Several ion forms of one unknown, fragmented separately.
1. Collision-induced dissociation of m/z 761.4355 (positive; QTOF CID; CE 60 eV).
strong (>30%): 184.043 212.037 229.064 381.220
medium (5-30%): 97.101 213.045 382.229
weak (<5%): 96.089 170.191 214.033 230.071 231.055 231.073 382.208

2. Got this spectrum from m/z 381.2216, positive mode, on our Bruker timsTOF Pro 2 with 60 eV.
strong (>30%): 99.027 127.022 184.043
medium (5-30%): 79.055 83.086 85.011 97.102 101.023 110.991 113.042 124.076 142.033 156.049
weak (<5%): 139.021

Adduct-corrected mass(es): 380.2141 from 761.4355 as [2M+H]+, 380.2143 from 381.2216 as [M+H]+.
formula	C20H32N2O3S
fragments	from the [2M+H]+ precursor, 381.220 C20H33N2O3S+; 229.064 C9H13N2O3S+; 212.037 C9H10NO3S+; 184.043 C8H10NO2S+; 97.101 C7H13+
smiles	CCC(C)(C)C1CCC(NC(=O)CN2C(=O)CC3(CCSC3)C2=O)CC1
